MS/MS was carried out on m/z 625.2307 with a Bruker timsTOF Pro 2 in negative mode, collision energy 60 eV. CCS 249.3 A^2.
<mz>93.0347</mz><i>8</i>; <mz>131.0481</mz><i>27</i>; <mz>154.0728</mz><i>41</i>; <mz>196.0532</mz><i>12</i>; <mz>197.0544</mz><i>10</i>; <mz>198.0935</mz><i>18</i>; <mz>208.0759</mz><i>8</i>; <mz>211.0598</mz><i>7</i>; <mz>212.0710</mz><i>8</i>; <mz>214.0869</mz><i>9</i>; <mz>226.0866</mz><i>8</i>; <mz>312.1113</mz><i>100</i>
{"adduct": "[2M-H]-", "formula": "C15H15N5O3", "precursor_ion": "C30H29N10O6-", "fragments": "312.1113 C15H14N5O3-; 226.0866 C14H12NO2-; 214.0869 C13H12NO2-; 212.0710 C13H10NO2-; 208.0759 C14H10NO-; 198.0935 C13H12NO-; 154.0728 C5H8N5O-", "smiles": "Cc1oc2ccccc2c1C(=O)N1CCOC(c2nnn[nH]2)C1", "name": "4-(2-methyl-1-benzofuran-3-carbonyl)-2-(1H-1,2,3,4-tetrazol-5-yl)morpholine"}
